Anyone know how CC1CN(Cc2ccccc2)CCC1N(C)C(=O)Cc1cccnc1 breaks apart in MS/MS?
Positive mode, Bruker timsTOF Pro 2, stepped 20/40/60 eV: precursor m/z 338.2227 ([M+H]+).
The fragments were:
91.0547 (100, C7H7+), 120.0449 (5, C7H6NO+), 188.1439 (33, C13H18N+), 210.0918 (3, C14H12NO+), 219.1860 (6, C14H23N2+), 338.2232 (86, C21H28N3O+)
Collision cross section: 181.5
